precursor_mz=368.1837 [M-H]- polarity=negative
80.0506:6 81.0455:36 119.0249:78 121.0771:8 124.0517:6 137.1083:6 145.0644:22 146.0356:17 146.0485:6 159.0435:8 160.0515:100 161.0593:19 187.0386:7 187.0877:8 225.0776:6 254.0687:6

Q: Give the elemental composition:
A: C18H23N7O2
Q: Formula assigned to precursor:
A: C18H22N7O2-
Q: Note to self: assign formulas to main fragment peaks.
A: 160.0515 C8H6N3O-; 145.0644 C8H7N3-; 81.0455 C4H5N2-
Q: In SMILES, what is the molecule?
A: COc1ccc(NC(=O)c2cnn(C(C)(C)C)c2C)cc1-n1nnnc1C
Q: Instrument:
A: Orbitrap ID-X
Q: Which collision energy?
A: NCE 60%
